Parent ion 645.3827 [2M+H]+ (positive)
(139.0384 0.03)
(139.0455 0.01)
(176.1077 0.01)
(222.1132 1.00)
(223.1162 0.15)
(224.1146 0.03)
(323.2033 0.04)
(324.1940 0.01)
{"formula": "C17H26N2O4", "fragments": "222.1132 C12H16NO3+", "smiles": "COc1coc(CN2CCCCC2C(=O)NC(C)(C)C)cc1=O", "instrument": "Bruker timsTOF Pro 2", "collision_energy": "60 eV", "ccs": "240.2"}
